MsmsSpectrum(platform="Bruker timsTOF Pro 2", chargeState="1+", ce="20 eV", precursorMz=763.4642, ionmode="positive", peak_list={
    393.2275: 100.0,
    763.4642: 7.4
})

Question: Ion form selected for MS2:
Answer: [2M+Na]+
Question: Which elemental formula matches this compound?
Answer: C21H30N4O2
